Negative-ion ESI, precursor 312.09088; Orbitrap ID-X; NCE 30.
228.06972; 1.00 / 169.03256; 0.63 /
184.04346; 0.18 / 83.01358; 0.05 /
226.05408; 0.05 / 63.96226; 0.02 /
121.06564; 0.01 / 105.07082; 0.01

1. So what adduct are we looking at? [M-H]-
2. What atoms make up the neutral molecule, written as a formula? C14H19NO5S
3. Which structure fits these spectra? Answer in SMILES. Cc1ccc(S(=O)(=O)N2CCOC(CC(=O)O)C2)cc1C
